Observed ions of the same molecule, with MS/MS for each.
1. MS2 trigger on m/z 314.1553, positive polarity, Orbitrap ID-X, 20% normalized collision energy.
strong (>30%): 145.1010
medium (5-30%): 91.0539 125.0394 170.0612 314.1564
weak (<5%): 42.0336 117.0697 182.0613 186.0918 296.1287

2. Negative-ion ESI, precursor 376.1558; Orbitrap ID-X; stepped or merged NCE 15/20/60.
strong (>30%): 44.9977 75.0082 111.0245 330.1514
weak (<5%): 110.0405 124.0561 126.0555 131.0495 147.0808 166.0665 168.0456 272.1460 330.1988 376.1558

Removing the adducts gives 331.1586 from 314.1553 as [M+H-H2O]+, 331.1576 from 376.1558 as [M+HCOO]-.
Molecular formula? C19H22FNO3. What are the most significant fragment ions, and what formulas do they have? from the [M+H-H2O]+ precursor, 170.0612 C8H9FNO2+, 145.1010 C11H13+, 125.0394 C7H6FO+, 91.0539 C7H7+. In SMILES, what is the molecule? CC(O)(CCc1ccccc1)CNC(=O)COc1ccc(F)cc1.
